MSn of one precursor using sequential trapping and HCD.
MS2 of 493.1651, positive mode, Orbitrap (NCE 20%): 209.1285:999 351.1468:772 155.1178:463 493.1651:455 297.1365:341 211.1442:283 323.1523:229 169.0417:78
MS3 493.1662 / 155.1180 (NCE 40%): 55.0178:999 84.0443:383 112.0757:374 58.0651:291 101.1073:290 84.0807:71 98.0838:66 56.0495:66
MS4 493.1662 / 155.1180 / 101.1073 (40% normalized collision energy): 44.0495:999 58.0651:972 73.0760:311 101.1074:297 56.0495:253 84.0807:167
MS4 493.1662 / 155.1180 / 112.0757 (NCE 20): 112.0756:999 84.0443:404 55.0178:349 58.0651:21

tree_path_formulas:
C25H31Cl2N2O4+, minus C17H16Cl2O3 gives C8H15N2O+, minus C3H2O gives C5H13N2+
C25H31Cl2N2O4+, minus C17H16Cl2O3 gives C8H15N2O+, minus C2H5N gives C6H10NO+
1. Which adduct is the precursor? [M+H]+
2. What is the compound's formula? C25H30Cl2N2O4
3. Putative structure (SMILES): Cc1cc(Cl)ccc1OC(C)C(=O)N1CCCN(C(=O)C(C)Oc2ccc(Cl)cc2C)CC1
